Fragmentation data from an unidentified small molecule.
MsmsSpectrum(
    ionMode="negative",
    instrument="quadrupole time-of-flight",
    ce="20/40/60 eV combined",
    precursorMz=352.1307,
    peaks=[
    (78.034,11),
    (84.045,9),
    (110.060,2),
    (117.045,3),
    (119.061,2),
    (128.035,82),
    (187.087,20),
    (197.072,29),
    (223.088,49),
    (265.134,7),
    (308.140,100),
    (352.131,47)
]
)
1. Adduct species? [M-H]-
2. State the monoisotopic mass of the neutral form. 353.1376
3. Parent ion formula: C19H18N3O4-
4. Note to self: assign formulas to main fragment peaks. 308.140 C18H18N3O2-; 223.088 C14H11N2O-; 197.072 C12H9N2O-; 187.087 C11H11N2O-; 128.035 C5H6NO3-
5. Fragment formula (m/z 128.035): C5H6NO3-
6. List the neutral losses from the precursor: CO2 (carbon dioxide) to 308.140
7. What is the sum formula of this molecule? C19H19N3O4
8. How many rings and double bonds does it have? 12
9. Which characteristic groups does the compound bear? carboxylic acid, amide, benzene ring, pyridine
10. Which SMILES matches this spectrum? CC(NC(=O)C1(C(=O)O)CC1)c1ccc(NC(=O)c2ccncc2)cc1
